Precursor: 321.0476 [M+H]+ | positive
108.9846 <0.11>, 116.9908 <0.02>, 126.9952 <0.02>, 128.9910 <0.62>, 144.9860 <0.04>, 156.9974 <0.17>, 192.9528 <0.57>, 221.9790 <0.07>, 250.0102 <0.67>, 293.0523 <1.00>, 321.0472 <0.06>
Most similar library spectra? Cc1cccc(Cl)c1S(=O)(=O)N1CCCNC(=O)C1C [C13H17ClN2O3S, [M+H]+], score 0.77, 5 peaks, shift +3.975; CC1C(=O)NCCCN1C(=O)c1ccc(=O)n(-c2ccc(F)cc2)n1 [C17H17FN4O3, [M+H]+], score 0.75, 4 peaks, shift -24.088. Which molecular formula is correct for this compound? C12H14ClFN2O3S. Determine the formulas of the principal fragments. 293.0523 C11H15ClFN2O2S+; 250.0102 C9H10ClFNO2S+; 192.9528 C6H3ClFO2S+. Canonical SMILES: CC1C(=O)NCCCN1S(=O)(=O)c1cc(Cl)ccc1F. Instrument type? Bruker timsTOF Pro 2. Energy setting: stepped 20/40/60 eV. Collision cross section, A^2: 166.2.
